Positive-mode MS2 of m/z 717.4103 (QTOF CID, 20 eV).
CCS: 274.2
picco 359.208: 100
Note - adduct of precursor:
[2M+H]+
What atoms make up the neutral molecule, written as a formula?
C19H26N4O3
What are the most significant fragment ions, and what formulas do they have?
359.208 C19H27N4O3+
